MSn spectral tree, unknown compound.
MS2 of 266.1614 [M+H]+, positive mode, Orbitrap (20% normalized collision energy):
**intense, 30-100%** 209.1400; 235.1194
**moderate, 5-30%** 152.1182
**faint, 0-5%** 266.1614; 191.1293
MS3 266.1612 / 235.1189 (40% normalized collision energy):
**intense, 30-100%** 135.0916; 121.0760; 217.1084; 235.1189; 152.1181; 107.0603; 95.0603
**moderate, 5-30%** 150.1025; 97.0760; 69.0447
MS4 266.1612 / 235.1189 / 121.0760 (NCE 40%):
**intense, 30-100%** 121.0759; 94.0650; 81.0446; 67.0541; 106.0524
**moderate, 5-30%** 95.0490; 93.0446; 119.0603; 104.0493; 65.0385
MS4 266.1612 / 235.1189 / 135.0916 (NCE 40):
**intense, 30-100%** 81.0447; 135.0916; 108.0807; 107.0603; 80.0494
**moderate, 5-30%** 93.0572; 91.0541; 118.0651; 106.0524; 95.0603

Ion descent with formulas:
C12H20N5O2+, minus CH5N gives C11H15N4O2+, minus C4H6N2O2 gives C7H9N2+
C12H20N5O2+, minus CH5N gives C11H15N4O2+, minus C3H4N2O2 gives C8H11N2+
Top-ranked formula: C12H19N5O2
SMILES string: CNC(=O)NCC(=O)N1CCC(c2cnc[nH]2)CC1
